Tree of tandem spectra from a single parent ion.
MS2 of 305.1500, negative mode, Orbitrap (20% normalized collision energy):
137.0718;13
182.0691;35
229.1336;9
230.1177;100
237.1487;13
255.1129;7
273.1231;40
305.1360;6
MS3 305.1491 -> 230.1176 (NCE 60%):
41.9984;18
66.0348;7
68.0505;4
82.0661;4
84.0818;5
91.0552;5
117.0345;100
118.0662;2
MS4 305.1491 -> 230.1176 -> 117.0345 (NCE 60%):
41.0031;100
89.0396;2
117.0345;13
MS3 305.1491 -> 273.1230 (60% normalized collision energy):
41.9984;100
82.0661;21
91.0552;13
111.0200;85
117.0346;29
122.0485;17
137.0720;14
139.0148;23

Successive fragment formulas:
C16H21N2O4- -(C2H5NO2)-> C14H16NO2- -(C6H11NO)-> C8H5O-
C16H21N2O4- -(CH4O)-> C15H17N2O3-
- Selected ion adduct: [M-H]-
- Empirical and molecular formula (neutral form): C16H22N2O4
- What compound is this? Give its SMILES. COC1(CC(C)C)NC(=O)C(O)(Cc2ccccc2)NC1=O
- Compound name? Diatretol
